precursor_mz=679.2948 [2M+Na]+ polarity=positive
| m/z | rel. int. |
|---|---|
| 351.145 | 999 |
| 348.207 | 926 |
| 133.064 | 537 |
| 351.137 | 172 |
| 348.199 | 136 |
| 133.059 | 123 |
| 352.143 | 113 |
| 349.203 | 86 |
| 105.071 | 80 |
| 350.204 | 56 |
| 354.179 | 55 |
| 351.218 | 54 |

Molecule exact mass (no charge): 328.1535. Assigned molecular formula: C17H20N4O3. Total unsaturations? 10. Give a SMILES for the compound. COC(=O)NC1(C(=O)Nc2ccc(-c3cc[nH]n3)cc2)CCCC1. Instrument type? Bruker timsTOF Pro 2. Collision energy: stepped 20/40/60 eV. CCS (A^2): 264.7.
